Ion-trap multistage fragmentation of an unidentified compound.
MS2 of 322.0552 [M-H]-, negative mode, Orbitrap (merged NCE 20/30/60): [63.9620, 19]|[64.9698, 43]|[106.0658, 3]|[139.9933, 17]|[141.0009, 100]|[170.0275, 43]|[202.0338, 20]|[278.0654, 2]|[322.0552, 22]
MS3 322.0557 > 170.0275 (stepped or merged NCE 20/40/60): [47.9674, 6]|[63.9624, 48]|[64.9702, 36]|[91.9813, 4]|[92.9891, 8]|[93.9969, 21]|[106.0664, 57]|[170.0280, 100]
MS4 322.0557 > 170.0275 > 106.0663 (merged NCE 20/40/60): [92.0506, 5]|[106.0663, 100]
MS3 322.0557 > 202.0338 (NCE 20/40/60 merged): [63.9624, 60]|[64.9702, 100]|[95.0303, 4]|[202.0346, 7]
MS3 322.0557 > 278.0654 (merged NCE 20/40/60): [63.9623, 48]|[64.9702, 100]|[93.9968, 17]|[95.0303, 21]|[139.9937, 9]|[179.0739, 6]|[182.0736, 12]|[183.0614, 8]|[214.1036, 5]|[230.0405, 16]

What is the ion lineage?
C15H13FNO4S- -(C8H5FO2)-> C7H8NO2S- -(O2S)-> C7H8N-
C15H13FNO4S- -(C7H4O2)-> C8H9FNO2S-
C15H13FNO4S- -(CO2)-> C14H13FNO2S-
Formula	C15H14FNO4S
Smiles	CN(Cc1ccc(F)cc1)S(=O)(=O)c1ccc(C(=O)O)cc1
